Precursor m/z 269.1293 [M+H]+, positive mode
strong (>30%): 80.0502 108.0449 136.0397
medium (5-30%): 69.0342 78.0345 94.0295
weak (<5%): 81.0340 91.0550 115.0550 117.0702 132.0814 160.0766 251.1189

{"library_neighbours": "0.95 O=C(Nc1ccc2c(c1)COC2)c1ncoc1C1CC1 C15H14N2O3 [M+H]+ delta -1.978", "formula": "C16H16N2O2", "fragments": "136.0397 C7H6NO2+, 108.0449 C6H6NO+, 94.0295 C5H4NO+, 80.0502 C5H6N+, 78.0345 C5H4N+", "smiles": "O=C(Nc1ccc2c(c1)CCC2)c1ncoc1C1CC1", "instrument": "Bruker timsTOF Pro 2", "collision_energy": "40 eV", "ccs": "166.5"}
